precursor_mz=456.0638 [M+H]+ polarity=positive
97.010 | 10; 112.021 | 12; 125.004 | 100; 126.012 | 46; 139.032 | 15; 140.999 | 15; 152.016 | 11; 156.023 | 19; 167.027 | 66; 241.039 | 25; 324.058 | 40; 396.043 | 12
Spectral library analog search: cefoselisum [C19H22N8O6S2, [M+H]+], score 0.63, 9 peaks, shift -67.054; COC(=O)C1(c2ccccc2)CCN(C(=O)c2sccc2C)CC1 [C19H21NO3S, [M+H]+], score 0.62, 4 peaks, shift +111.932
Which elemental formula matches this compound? C16H17N5O7S2
Likely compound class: Lactams / Beta lactams
Natural-product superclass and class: Amino acids and Peptides; β-lactams
Compound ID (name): cefotaxime
Top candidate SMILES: CON=C(C(=O)NC1C(=O)N2C(C(=O)O)=C(COC(C)=O)CSC12)c1csc(N)n1
What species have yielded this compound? Melodinus khasianus, Melodinus cochinchinensis
Instrument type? Orbitrap ID-X
Collision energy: merged NCE 15/20/60
